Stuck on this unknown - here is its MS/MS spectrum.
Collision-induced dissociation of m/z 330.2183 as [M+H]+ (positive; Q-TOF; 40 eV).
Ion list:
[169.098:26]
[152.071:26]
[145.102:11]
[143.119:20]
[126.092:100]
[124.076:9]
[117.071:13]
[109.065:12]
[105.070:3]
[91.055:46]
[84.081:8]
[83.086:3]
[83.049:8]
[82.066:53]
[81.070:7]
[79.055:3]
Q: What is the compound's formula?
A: C19H27N3O2
Q: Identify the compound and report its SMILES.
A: NC(=O)CC1CCN(C(=O)NC(Cc2ccccc2)C2CC2)CC1
Q: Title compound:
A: 4-(carbamoylmethyl)-N-(1-cyclopropyl-2-phenylethyl)piperidine-1-carboxamide
